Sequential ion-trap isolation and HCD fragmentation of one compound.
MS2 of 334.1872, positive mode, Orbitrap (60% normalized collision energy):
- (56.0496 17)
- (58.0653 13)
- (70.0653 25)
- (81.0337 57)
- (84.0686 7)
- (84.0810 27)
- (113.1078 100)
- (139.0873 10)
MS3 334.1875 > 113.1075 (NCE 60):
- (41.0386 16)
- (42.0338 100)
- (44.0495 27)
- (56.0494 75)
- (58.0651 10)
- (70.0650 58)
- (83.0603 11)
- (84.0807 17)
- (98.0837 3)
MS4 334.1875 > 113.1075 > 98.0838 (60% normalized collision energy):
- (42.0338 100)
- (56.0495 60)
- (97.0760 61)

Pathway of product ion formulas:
C16H24N5O3+ -(C10H11N3O3)-> C6H13N2+ -(CH3)-> C5H10N2+
1. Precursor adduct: [M+H]+
2. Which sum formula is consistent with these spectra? C16H23N5O3
3. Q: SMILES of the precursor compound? CCc1noc(C(C)N2CCN(C(=O)NCc3ccco3)CC2)n1
